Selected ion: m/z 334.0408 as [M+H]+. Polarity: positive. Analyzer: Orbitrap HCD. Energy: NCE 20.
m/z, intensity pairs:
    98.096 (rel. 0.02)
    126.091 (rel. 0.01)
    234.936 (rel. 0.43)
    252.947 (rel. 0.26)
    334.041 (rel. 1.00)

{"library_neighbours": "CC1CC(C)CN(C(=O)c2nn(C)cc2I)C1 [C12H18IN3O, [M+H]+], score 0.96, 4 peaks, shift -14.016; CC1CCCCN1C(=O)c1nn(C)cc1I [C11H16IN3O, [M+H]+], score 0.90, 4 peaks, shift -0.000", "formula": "C11H16IN3O", "smiles": "CC1CCCN(C(=O)c2nn(C)cc2I)C1"}
